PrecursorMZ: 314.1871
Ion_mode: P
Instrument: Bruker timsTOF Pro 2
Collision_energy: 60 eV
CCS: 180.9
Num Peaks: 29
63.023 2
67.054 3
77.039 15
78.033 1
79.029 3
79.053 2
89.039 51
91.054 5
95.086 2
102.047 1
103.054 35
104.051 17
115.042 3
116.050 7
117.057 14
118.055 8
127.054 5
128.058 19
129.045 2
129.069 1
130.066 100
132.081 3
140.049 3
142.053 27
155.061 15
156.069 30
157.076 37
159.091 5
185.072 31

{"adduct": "[M+H]+", "neutral_mass": "313.1790", "formula": "C18H23N3O2", "smiles": "C1(C)(CNC(=O)c2ccc(-n3cccn3)c(C)c2)CCCCO1", "name": "3-methyl-N-[(2-methyloxan-2-yl)methyl]-4-(1H-pyrazol-1-yl)benzamide"}
